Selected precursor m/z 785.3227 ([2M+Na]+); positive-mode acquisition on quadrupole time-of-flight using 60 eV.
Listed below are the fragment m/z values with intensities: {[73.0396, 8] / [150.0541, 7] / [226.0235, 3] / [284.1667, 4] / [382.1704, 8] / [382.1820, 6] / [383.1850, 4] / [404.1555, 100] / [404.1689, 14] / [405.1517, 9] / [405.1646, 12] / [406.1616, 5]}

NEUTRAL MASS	381.1664
FORMULA	C19H22F3N3O2
PRECURSOR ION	C38H44F6N6NaO4+
FRAGMENTS	150.0541 C8H8NO2+
SMILES	CC(C)(C)C1NC(=O)CCC1NC(=O)c1cc2ccc(C(F)(F)F)cc2[nH]1
NAME	N-[(2S,3R)-2-tert-butyl-6-oxopiperidin-3-yl]-6-(trifluoromethyl)-1H-indole-2-carboxamide
